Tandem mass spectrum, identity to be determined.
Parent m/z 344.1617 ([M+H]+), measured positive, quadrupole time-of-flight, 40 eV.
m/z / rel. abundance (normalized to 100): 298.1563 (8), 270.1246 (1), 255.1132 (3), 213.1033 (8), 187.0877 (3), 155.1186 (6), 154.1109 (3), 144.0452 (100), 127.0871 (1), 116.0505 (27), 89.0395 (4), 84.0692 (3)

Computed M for [M+H]+: 344.1617 - 1.0073 = 343.1544
50 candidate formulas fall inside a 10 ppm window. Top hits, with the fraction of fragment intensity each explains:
C18H21N3O4 +3.5 ppm, 98%
C16H18FN7O -3.7 ppm, 98%
C12H22N7O3P +6.6 ppm, 98%
Fragment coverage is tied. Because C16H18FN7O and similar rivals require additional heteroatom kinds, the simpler C18H21N3O4 is chosen (+3.5 ppm; RDBE 10).
Assigned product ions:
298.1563 C17H20N3O2+, loss of formic acid (or H2O + CO) (CH2O2)
213.1033 C13H13N2O+, loss of C5H9NO3
155.1186 C8H15N2O+, loss of C10H7NO3
144.0452 C9H6NO+, loss of C9H16N2O3
116.0505 C8H6N+, loss of C10H16N2O4
Candidate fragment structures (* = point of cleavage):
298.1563 *C1(N2CCN(C(=O)c3cccc(CC#N)c3)CC2)CCOC1
213.1033 *CCN(CC*)C(=O)c1cccc(CC#N)c1
155.1186 *N1CCN(C2(*)CCOC2)CC1
144.0452 *C(=O)c1cccc(CC#N)c1
These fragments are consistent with 3-{4-[3-(cyanomethyl)benzoyl]piperazin-1-yl}oxolane-3-carboxylic acid, C18H21N3O4 (N1(C(=O)c2cccc(CC#N)c2)CCN(C2(C(=O)O)CCOC2)CC1).
